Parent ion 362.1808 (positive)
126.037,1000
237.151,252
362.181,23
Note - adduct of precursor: [M+H]+. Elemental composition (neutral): C18H24FN5S. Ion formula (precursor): C18H25FN5S+. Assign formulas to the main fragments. 237.151 C12H18FN4+; 126.037 C6H8NS+. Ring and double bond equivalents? 9. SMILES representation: CCc1ncnc(N2CC3CN(Cc4sc(C)nc4C)CC3C2)c1F. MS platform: Orbitrap ID-X. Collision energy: 30% (normalized).
